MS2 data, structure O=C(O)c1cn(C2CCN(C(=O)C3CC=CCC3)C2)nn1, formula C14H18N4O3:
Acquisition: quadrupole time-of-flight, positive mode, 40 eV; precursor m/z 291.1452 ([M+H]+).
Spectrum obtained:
HIGH (over 30%): [70.066 [C4H8N+]	79.055 [C6H7+]	81.070 [C6H9+]]
MID (5 to 30%): [68.049 [C4H6N+]	82.065 [C5H8N+]	83.060	138.094 [C8H12NO+]	139.099 [C6H11N4+]]
LOW (up to 5%): [77.038 [C6H5+]	94.067 [C6H8N+]	96.042]
